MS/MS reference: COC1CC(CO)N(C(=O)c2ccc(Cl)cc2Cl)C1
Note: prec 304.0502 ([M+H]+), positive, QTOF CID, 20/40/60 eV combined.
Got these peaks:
HIGH [>30%]: 144.962; 172.957. MID [5-30%]: 108.985; 114.092; 304.051. LOW [<5%]: 82.066; 272.024; 286.040.
